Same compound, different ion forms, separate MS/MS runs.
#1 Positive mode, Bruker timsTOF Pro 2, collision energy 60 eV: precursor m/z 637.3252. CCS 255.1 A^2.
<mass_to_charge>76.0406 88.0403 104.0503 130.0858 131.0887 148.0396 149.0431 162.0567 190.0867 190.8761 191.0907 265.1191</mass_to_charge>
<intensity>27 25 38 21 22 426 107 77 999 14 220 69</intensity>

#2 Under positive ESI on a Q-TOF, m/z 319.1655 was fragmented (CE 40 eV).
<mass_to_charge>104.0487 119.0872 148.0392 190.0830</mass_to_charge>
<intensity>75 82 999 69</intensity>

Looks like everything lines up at 318.1590 from 637.3252 as [2M+H]+; 318.1582 from 319.1655 as [M+H]+ neutral.
- Formula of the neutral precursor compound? C17H22N2O4
- Can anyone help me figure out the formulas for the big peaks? from the [2M+H]+ precursor, 265.1191 C13H17N2O4+; 190.0867 C11H12NO2+; 148.0396 C8H6NO2+; 104.0503 C7H6N+
- Structure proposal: CC(C)C(NC(=O)COCC1CC1)c1ccc2[nH]c(=O)oc2c1
